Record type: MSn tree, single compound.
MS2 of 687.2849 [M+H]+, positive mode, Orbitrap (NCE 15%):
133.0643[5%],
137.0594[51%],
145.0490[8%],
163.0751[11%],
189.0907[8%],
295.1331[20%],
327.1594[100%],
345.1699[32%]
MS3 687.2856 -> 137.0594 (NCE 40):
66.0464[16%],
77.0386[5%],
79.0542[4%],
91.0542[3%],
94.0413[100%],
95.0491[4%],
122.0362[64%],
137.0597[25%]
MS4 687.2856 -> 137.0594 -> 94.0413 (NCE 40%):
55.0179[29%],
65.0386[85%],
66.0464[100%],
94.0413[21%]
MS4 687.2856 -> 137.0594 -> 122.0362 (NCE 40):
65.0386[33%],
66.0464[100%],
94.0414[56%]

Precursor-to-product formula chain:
C32H47O16+ -(C24H38O14)-> C8H9O2+ -(C2H3O)-> C6H6O+
C32H47O16+ -(C24H38O14)-> C8H9O2+ -(CH3)-> C7H6O2+
Q: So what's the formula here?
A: C32H46O16
Q: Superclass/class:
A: Lignan glycosides
Q: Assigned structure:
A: COc1cc(CC(COC2OC(CO)C(O)C(O)C2O)C(COC2OC(CO)C(O)C(O)C2O)Cc2ccc(O)c(OC)c2)ccc1O
Q: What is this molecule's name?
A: Secoisolariciresinol diglucoside
